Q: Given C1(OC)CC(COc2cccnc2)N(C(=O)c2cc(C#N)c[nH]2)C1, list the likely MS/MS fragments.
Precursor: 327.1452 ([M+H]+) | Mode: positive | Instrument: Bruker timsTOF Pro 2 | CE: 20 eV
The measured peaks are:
96.045:166[C5H6NO+] 232.109:999[C12H14N3O2+] 233.108:52
CCS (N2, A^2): 250.9
